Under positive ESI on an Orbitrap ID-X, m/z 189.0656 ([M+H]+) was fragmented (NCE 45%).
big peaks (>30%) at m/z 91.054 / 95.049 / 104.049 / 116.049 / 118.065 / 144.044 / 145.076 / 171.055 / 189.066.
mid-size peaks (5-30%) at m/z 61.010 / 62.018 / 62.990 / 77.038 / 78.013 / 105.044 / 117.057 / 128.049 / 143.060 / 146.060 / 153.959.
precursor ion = C10H9N2O2+
fragments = 171.055 C10H7N2O+, 145.076 C9H9N2+, 143.060 C9H7N2+, 128.049 C9H6N+, 77.038 C6H5+
diagnostic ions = 77.038 = phenyl
formula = C10H8N2O2
rdbe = 8
class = Organoheterocyclic compounds / Azoles
smiles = O=C(O)c1cnn(-c2ccccc2)c1
